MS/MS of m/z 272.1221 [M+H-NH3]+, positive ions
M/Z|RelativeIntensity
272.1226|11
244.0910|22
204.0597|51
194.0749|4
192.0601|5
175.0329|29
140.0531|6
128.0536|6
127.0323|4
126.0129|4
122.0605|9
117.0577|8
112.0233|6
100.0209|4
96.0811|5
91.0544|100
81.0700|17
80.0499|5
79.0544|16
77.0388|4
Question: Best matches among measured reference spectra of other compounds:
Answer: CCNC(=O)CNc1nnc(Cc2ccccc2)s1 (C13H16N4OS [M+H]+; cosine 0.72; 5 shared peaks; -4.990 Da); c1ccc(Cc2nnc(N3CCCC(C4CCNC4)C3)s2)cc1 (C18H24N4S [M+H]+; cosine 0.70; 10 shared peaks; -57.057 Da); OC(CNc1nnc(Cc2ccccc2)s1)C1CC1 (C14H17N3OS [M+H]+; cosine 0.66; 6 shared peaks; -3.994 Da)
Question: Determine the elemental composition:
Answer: C15H20N4S
Question: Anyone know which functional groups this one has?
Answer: primary amine, benzene ring, pyrrolidine
Question: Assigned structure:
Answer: CC1(CN)CCN(c2nnc(Cc3ccccc3)s2)C1
Question: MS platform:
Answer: Bruker timsTOF Pro 2
Question: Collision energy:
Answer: 40 eV
Question: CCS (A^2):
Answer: 164.1
